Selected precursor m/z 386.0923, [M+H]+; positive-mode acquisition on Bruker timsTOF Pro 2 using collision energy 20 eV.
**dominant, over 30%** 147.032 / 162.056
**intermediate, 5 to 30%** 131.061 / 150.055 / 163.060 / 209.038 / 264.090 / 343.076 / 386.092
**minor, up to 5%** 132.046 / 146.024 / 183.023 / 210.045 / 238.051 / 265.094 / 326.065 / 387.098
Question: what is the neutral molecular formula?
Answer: C17H15N5O4S
Question: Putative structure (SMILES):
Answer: COc1cc(C#N)ccc1OCc1nnnn1-c1ccc(S(C)(=O)=O)cc1
Question: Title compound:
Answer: 4-{[1-(4-methanesulfonylphenyl)-1H-1,2,3,4-tetrazol-5-yl]methoxy}-3-methoxybenzonitrile
